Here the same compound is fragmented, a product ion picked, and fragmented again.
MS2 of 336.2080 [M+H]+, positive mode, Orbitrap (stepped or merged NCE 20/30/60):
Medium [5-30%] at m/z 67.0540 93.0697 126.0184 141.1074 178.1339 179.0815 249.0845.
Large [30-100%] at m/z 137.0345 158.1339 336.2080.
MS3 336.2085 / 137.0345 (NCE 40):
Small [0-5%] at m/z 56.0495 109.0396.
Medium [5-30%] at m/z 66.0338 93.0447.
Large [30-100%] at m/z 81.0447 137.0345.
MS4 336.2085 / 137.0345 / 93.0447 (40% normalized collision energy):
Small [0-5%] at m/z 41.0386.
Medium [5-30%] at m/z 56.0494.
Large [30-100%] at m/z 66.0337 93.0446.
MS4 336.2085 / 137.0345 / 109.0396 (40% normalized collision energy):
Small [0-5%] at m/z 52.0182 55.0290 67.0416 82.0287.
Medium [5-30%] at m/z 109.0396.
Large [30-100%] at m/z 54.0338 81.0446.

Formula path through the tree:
C18H27FN3O2+, minus C12H22FN gives C6H5N2O2+, minus CO2 gives C5H5N2+
C18H27FN3O2+, minus C12H22FN gives C6H5N2O2+, minus CO gives C5H5N2O+
Q: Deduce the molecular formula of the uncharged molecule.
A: C18H26FN3O2
Q: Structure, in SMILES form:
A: CC(C)Oc1cnccc1NC(=O)N1C2CCC1CC(CCF)C2
